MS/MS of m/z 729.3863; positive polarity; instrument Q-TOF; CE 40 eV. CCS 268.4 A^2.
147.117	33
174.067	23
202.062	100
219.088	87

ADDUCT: [2M+H]+
FORMULA: C21H24N4O2
SMILES: CCCc1ccc(C(C)N(CC(N)=O)C(=O)c2ccc3cc[nH]c3n2)cc1
